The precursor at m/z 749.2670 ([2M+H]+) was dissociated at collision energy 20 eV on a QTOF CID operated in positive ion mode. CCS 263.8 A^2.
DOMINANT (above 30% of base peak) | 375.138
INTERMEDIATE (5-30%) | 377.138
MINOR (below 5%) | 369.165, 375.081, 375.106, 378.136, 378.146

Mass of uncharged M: 374.1300
Give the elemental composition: C19H22N2O4S
